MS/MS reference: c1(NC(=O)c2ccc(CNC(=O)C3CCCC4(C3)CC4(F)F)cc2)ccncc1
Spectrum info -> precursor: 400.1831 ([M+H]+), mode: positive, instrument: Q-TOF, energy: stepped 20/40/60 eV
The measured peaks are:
95.086 7 C7H11+
96.044 29 C5H6NO+
125.076 10 C8H10F+
134.060 11 C8H8NO+
256.134 14 C16H18NO2+
286.124 7 C17H17FNO2+
306.130 33 C17H18F2NO2+
400.183 100 C22H24F2N3O2+
Ion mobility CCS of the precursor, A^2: 205.7
